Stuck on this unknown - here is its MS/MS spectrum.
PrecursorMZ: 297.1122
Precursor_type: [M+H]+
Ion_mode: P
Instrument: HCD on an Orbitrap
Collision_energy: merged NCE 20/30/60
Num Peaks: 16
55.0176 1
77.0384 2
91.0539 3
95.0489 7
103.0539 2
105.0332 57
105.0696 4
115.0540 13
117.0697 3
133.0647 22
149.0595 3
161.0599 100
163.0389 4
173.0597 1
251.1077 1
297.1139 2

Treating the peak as [M+H]+ leaves a neutral of 297.1122 - 1.0073 = 296.1049 Da.
The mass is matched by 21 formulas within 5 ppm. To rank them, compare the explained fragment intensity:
C11H16N6O2S -2.1 ppm, 100%
C15H17FO5 -3.6 ppm, 100%
C18H16O4 +0.2 ppm, 99%
C13H17ClN4O2 +3.1 ppm, 99%
C12H17N4O3P +3.7 ppm, 99%
Rather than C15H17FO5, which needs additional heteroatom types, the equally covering C18H16O4 is selected (+0.2 ppm, RDBE 11).
My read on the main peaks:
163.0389 C9H7O3+, loss of C9H10O
161.0599 C10H9O2+, loss of C8H8O2
149.0595 C9H9O2+, loss of C9H8O2
133.0647 C9H9O+, loss of C9H8O3
115.0540 C9H7+, loss of C9H10O4
105.0696 C8H9+, loss of C10H8O4
105.0332 C7H5O+, loss of C11H12O3; benzoyl
95.0489 C6H7O+, loss of C12H10O3
Candidate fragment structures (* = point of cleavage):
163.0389 *C(=O)c1ccc2c(c1)OCCO2
161.0599 *C(=O)CCC(=O)c1ccccc1
133.0647 *CCC(=O)c1ccccc1
105.0332 *C(=O)c1ccccc1
Here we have Dalosirvat, C18H16O4, whose SMILES is O=C(CCC(=O)c1ccc2c(c1)OCCO2)c1ccccc1.
